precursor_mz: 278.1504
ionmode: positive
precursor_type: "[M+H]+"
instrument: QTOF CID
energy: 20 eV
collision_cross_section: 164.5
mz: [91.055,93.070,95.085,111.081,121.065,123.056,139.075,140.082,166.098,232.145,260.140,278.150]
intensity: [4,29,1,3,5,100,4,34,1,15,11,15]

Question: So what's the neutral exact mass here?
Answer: 277.1426
Question: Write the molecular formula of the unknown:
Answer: C14H19N3O3
Question: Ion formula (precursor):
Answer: C14H20N3O3+
Question: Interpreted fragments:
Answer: 140.082 C6H10N3O+, 123.056 C6H7N2O+, 93.070 C7H9+
Question: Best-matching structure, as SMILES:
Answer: c1(C)cn(C)nc1C(=O)NC1CC2CC(C(=O)O)CC21
